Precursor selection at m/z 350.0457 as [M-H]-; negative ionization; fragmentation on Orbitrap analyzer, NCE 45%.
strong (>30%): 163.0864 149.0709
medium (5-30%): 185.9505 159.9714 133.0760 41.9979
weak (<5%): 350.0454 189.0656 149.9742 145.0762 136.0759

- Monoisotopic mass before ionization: 351.0541
- Which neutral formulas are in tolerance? C16H15Cl2N3O2 (-3.3 ppm), C11H11F6NO5 (-3.3 ppm), C10H12F2N5O5P (-4.1 ppm); 61 CHNOPSFCl formulas within 5 ppm
- Which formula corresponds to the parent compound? C16H15Cl2N3O2
- The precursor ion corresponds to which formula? C16H14Cl2N3O2-
- MS2 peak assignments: 163.0864 C9H11N2O-, 159.9714 C6H4Cl2N-, 149.0709 C8H9N2O-, 133.0760 C8H9N2-, 41.9979 CNO-
- Diagnostic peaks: 41.9979 = cyanate
- Identify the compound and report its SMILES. O=C(Cn1cnc2c(c1=O)CCCC2)Nc1ccc(Cl)c(Cl)c1
